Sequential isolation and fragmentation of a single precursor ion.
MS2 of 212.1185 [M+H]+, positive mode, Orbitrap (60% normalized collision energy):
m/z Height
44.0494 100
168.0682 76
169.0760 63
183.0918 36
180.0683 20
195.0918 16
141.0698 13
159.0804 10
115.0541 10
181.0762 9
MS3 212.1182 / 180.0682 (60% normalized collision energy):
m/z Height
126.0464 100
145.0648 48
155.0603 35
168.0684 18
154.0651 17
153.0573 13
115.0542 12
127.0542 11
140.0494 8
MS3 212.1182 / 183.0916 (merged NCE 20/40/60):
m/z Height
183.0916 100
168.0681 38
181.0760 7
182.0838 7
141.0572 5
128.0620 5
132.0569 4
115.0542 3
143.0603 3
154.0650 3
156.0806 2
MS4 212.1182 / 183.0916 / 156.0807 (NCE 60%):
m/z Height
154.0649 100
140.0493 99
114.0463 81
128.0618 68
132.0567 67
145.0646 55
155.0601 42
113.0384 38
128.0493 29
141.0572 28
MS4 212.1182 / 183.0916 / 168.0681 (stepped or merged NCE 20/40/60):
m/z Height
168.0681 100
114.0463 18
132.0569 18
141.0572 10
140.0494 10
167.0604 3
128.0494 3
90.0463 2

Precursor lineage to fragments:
C13H14N3+, minus CH6N gives C12H8N2+
C13H14N3+, minus CH3N gives C12H11N2+, minus CHN gives C11H10N+
C13H14N3+, minus CH3N gives C12H11N2+, minus CH3 gives C11H8N2+
1. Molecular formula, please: C13H13N3
2. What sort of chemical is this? Benzazepines
3. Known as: Varenicline
4. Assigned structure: c1cnc2cc3c(cc2n1)C1CNCC3C1
